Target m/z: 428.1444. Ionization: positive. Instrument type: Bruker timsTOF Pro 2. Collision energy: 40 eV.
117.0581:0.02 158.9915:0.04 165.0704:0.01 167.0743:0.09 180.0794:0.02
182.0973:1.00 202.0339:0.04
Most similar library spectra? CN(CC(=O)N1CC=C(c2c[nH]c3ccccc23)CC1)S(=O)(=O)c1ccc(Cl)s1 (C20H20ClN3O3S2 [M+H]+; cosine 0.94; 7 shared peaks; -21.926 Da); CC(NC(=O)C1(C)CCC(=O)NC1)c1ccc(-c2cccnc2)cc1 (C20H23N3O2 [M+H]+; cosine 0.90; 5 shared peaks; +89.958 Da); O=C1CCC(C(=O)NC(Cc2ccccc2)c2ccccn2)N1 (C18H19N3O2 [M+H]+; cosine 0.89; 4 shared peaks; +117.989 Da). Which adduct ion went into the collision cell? [M+H]+. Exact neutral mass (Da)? 427.1366. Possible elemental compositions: C22H22FN3O3S (+1.2 ppm), C16H24ClF6NO3 (+5.2 ppm), C12H28Cl2FN5O6 (-6.9 ppm), C16H20F2N7O3P (+8.9 ppm); 198 CHNOPSFCl formulas within 10 ppm. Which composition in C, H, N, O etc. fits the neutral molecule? C22H22FN3O3S. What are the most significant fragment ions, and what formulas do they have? 202.0339 C8H9FNO2S+, 158.9915 C6H4FO2S+. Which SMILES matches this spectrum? CN(CC(=O)N1CC=C(c2c[nH]c3ccccc23)CC1)S(=O)(=O)c1ccc(F)cc1.
